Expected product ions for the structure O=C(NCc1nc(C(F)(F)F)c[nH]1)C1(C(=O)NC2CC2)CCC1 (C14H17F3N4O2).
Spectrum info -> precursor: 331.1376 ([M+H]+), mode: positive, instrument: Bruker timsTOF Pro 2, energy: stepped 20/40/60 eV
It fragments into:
82.066[3] C5H8N+
102.016[4]
110.024[3]
110.061[6]
129.027[7]
138.056[28] C7H8NO2+
138.092[3]
149.033[100] C5H4F3N2+
165.103[4] C9H13N2O+
166.059[3] C5H7F3N3+
166.087[9] C9H12NO2+
192.039[35] C6H5F3N3O+
206.091[4] C8H11F3N3+
274.081[36] C11H11F3N3O2+
313.128[12] C14H16F3N4O+
331.138[38] C14H18F3N4O2+
